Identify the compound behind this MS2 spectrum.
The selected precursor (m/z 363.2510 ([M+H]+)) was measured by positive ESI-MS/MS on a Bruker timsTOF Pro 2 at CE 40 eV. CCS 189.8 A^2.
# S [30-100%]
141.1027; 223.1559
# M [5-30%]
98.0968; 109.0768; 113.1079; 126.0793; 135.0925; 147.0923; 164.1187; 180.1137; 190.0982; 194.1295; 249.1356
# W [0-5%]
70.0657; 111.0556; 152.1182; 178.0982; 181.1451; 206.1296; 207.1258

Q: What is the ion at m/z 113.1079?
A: C6H13N2+
Q: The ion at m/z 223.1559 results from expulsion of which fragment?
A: C7H12N2O
Q: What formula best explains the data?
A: C18H30N6O2
Q: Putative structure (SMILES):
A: CC(=O)NCC1CN(C(=O)NCC2(N(C)C)CC2)CC1c1cncn1C
